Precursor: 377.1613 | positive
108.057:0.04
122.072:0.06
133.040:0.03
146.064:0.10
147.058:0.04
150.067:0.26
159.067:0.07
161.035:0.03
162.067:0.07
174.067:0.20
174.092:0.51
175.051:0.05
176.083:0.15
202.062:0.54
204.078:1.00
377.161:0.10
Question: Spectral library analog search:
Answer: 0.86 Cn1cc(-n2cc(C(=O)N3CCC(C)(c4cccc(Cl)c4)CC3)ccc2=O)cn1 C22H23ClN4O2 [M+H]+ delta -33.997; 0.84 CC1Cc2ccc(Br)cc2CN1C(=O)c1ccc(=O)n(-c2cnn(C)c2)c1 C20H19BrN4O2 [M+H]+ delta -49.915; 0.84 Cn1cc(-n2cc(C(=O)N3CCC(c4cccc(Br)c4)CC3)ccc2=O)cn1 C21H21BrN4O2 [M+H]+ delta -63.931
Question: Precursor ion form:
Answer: [M+H]+
Question: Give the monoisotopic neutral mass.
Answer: 376.1535
Question: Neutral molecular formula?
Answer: C21H20N4O3
Question: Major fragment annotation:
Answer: 204.078 C10H10N3O2+; 202.062 C10H8N3O2+; 176.083 C9H10N3O+; 174.092 C11H12NO+; 174.067 C9H8N3O+; 162.067 C8H8N3O+; 159.067 C8H7N4+; 147.058 C8H7N2O+
Question: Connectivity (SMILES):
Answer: Cn1cc(-n2cc(C(=O)N3Cc4ccc(O)cc4C4(CC4)C3)ccc2=O)cn1
Question: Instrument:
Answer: Bruker timsTOF Pro 2
Question: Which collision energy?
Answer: 40 eV
Question: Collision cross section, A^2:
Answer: 196.0
